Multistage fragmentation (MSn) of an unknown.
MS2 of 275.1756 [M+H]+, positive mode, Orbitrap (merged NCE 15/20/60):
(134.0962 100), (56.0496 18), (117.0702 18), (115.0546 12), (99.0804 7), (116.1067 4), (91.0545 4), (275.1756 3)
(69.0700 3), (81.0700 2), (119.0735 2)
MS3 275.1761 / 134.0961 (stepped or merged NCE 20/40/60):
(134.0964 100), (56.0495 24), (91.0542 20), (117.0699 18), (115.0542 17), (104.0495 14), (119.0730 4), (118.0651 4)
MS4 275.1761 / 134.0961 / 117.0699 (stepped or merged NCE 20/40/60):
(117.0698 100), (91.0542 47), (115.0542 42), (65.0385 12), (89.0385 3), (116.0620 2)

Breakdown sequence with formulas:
C16H23N2O2+, minus C7H11NO2 gives C9H12N+, minus H3N gives C9H9+
Q: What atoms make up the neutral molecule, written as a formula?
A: C16H22N2O2
Q: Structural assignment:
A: O=C(NCC1CCOCC1)NC1(c2ccccc2)CC1
